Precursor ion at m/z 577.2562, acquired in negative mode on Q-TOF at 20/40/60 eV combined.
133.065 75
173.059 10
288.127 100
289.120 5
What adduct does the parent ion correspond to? [2M-H]-. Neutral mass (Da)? 289.1314. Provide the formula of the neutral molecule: C16H19NO4. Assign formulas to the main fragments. 173.059 C11H9O2-; 133.065 C9H9O-. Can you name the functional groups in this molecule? carboxylic acid; amide; benzene ring; pyrrolidine. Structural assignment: C1(C(=O)O)CCCN1C(=O)COc1ccc2c(c1)CCC2.
